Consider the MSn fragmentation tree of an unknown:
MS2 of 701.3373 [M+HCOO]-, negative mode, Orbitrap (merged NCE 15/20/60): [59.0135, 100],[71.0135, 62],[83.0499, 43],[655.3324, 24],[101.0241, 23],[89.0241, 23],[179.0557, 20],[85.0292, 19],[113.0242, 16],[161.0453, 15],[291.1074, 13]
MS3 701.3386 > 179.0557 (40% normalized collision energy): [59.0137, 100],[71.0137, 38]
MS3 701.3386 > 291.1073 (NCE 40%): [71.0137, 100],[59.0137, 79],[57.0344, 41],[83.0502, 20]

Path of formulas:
C34H53O15- -(C28H42O9)-> C6H11O6-
C34H53O15- -(C22H34O7)-> C12H19O8-
FORMULA: C33H52O13
CLASS: Steroids and steroid derivatives / Steroidal glycosides
SMILES: CC(O)(C(=O)C1CC1(CO)COC1OC(CO)C(O)C(O)C1O)C1C(O)CC2C3CC=C4CC(O)CC(O)C4(C)C3C(O)CC21C
